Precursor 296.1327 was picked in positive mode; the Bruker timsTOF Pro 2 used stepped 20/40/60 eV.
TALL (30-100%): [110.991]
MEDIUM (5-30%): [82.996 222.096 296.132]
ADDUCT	[M+H]+
FORMULA	C15H21NO3S
SMILES	O=C(c1ccsc1)N1CCC(C(=O)OCC)(C(C)C)C1
NAME	ethyl 3-(propan-2-yl)-1-(thiophene-3-carbonyl)pyrrolidine-3-carboxylate
